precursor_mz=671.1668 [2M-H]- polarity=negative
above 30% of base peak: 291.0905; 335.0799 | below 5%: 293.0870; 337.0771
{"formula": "C16H17ClN2O4", "fragments": "335.0799 C16H16ClN2O4-; 291.0905 C15H16ClN2O2-", "groups": "carboxylic acid; amide; benzene ring; aryl chloride", "smiles": "CC(C)C(C(=O)O)C(=O)NCc1cc(-c2ccc(Cl)cc2)no1", "instrument": "Bruker timsTOF Pro 2", "collision_energy": "20 eV", "ccs": "259.9"}
